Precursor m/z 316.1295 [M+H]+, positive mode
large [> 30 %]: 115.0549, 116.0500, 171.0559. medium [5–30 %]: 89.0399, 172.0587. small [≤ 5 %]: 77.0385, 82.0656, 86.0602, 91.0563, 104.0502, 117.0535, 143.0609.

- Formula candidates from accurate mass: C16H17N3O4 (+1.0 ppm), C9H23ClN5O3P (-1.5 ppm), C10H23Cl2N5O2 (-2.1 ppm), C14H22NO5P (-4.2 ppm), C11H26ClN3OS2 (+5.2 ppm); 43 CHNOPSFCl formulas within 10 ppm
- MolecularFormula: C16H17N3O4
- Peak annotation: 171.0559 C10H7N2O+
- Functional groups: carboxylic acid, amide, benzene ring, morpholine, pyrazole
- Assigned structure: O=C(O)CC1CN(C(=O)c2cc(-c3ccccc3)[nH]n2)CCO1
- Annotated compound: 2-[4-(5-phenyl-1H-pyrazole-3-carbonyl)morpholin-2-yl]acetic acid
- Instrument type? Bruker timsTOF Pro 2
- Which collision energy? 60 eV
- Collision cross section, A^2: 171.1
